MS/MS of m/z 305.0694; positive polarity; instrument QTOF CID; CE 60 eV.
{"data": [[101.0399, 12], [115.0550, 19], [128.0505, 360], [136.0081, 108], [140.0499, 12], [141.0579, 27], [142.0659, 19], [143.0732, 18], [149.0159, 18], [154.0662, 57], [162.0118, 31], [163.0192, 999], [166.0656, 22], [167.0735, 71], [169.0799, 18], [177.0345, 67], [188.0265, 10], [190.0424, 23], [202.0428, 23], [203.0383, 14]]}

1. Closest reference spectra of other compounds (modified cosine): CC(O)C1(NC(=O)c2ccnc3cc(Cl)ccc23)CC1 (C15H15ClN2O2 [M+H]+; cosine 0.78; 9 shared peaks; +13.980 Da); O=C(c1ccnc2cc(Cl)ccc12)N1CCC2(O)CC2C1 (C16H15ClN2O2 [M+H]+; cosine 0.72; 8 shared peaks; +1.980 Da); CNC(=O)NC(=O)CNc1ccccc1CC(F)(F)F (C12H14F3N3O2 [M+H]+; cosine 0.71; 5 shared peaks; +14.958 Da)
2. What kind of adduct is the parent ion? [M+H]+
3. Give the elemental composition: C15H13ClN2O3
4. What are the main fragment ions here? 162.0118 C9H5ClN+, 128.0505 C9H6N+
5. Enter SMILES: O=C(O)CN(C(=O)c1ccnc2cc(Cl)ccc12)C1CC1
